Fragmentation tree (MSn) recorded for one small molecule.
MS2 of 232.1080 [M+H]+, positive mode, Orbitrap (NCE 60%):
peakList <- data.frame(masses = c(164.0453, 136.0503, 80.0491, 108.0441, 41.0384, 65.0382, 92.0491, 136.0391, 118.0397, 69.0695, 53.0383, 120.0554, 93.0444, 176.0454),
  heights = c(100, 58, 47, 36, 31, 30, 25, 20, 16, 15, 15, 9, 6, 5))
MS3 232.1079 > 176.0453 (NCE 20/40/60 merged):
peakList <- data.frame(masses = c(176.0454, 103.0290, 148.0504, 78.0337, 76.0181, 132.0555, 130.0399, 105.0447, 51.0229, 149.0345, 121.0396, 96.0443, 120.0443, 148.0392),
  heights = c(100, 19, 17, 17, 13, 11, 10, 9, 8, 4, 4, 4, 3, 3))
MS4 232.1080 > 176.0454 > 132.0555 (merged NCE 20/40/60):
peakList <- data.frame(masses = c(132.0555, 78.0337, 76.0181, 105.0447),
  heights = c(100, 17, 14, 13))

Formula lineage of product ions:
C12H14N3O2+ -(C4H8)-> C8H6N3O2+ -(CO2)-> C7H6N3+
Which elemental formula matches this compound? C12H13N3O2
Structure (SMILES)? CC(C1CC1)n1ncc2cc(C(=O)O)cnc21
